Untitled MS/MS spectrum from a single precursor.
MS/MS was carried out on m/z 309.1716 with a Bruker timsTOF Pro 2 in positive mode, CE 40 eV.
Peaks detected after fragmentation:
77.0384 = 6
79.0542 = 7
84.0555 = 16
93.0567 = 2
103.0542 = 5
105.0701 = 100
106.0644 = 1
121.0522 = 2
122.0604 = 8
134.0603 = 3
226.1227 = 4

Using [M+H]+, the arithmetic 309.1716 - 1.0073 gives 308.1643 Da for M.
Accurate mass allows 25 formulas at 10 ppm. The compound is C18H20N4O (+2.0 ppm, 11 rings plus double bonds).
Fragment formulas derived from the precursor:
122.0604 C7H8NO+, loss of C11H13N3
105.0701 C8H9+, loss of C10H12N4O
84.0555 C3H6N3+, loss of C15H15NO
79.0542 C6H7+, loss of C12H14N4O
77.0384 C6H5+, loss of C12H16N4O; phenyl
Likely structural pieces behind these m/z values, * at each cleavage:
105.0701 *Cc1ccccc1C
84.0555 *c1ncnn1C
Identified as N(Cc1ncnn1C)c1cccc(OCc2ccccc2C)c1 (molecular formula C18H20N4O).
